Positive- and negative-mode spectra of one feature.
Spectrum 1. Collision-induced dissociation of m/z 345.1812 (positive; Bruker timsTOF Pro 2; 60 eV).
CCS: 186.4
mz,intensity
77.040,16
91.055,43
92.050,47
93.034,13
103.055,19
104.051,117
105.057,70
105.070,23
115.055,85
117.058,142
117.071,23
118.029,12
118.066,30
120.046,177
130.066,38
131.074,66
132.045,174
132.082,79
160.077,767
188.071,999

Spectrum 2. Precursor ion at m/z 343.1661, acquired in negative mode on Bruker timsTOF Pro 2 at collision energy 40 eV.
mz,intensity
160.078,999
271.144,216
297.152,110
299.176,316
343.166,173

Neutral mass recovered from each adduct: 344.1739 from 345.1812 as [M+H]+, 344.1734 from 343.1661 as [M-H]-.
Chemical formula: C19H24N2O4. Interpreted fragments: from the [M+H]+ precursor, 188.071 C11H10NO2+; 160.077 C10H10NO+; 132.045 C8H6NO+; 120.046 C7H6NO+; 117.058 C8H7N+. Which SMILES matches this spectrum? C1CCC(CCC(=O)O)CN1C(=O)c1ccc(N2CCCC2=O)cc1. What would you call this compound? 3-{1-[4-(2-oxopyrrolidin-1-yl)benzoyl]piperidin-3-yl}propanoic acid.
